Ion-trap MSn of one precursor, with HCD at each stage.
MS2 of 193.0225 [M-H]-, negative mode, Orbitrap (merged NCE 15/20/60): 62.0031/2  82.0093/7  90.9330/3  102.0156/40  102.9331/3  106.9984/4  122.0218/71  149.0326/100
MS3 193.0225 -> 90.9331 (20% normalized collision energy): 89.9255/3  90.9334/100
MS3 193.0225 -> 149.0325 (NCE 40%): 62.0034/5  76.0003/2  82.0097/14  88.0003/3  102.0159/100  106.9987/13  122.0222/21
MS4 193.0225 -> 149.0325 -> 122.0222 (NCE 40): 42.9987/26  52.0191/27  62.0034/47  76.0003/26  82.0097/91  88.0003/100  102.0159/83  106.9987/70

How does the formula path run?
C6H4F3N2O2- -(CO2)-> C5H4F3N2- -(CHN)-> C4H3F3N-
FORMULA: C6H5F3N2O2
SMILES: Cn1ncc(C(F)(F)F)c1C(=O)O
